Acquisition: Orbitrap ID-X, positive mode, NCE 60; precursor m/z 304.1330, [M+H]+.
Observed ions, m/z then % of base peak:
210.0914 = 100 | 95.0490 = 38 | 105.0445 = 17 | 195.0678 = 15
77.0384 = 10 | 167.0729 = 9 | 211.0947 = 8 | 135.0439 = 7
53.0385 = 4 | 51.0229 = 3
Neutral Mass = 303.1259
Formula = C20H17NO2
Smiles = COc1ccc(C(=Nc2ccccc2)Oc2ccccc2)cc1
Name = phenyl 4-methoxy-N-phenylbenzenecarboximidoate
